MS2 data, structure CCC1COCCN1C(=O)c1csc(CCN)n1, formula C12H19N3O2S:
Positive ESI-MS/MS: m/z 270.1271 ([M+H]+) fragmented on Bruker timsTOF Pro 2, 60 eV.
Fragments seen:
moz: 70.9958 rel: 125; moz: 82.0517 rel: 94; moz: 84.9763 rel: 202; moz: 98.0067 rel: 492; moz: 125.0177 rel: 219; moz: 126.0017 rel: 1000; moz: 127.0327 rel: 106; moz: 138.0014 rel: 248
